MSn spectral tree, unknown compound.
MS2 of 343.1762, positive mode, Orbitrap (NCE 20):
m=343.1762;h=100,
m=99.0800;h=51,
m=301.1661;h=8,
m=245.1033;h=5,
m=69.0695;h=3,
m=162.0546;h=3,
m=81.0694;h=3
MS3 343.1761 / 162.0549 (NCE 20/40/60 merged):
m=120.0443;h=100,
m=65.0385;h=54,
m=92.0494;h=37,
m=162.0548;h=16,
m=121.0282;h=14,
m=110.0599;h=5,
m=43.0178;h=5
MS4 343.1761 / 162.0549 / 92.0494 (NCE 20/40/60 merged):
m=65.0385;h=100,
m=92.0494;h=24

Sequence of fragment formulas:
C18H23N4O3+, minus C9H15N3O gives C9H8NO2+, minus C3H2O2 gives C6H6N+
{"adduct": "[M+H]+", "formula": "C18H22N4O3", "smiles": "c1(NC(=O)c2ccc(NC(C)=O)cc2)cnn(CC2CCOCC2)c1"}
